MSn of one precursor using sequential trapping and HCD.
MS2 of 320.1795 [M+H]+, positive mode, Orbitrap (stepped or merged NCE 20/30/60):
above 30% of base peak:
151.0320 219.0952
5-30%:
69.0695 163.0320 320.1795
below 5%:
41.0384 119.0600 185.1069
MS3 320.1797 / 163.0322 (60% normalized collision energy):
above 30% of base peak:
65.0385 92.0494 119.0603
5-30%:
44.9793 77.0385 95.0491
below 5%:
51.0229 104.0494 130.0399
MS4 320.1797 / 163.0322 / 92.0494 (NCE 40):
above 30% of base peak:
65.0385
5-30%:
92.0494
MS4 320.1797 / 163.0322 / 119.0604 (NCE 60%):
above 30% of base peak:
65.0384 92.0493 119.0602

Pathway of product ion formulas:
C17H26N3OS+, minus C9H19NO gives C8H7N2S+, minus C2HNS gives C6H6N+
C17H26N3OS+, minus C9H19NO gives C8H7N2S+, minus CS gives C7H7N2+
Molecular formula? C17H25N3OS. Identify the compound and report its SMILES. CCCCC(=O)NC(=S)Nc1ccccc1N1CCCCC1.
